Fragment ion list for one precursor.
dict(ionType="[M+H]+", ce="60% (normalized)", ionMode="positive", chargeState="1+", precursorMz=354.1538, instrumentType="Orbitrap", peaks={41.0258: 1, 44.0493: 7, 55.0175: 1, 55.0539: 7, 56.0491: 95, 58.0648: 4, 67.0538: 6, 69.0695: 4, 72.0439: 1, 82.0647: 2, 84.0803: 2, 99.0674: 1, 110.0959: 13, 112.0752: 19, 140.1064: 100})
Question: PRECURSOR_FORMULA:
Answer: C16H19F3N5O+
Question: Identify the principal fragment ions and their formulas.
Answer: 140.1064 C8H14NO+, 112.0752 C6H10NO+, 110.0959 C7H12N+, 56.0491 C3H6N+, 44.0493 C2H6N+
Question: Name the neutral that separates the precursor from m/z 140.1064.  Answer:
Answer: C8H5F3N4
Question: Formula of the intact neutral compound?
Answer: C16H18F3N5O
Question: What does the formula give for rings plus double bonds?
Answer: 9
Question: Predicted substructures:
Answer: tertiary amine; benzene ring; morpholine; trifluoromethyl
Question: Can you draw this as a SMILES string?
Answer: FC(F)(F)c1ccc(-n2nnnc2CN2CCOC3(CCC3)C2)cc1
